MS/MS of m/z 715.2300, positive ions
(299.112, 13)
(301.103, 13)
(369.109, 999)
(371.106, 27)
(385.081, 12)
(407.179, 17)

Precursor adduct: [2M+Na]+. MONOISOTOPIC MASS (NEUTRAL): 346.1199. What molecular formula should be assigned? C14H22N2O6S. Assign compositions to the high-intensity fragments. 369.109 C14H22N2NaO6S+. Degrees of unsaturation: 5. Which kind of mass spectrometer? Bruker timsTOF Pro 2. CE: 20 eV. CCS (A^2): 255.1.
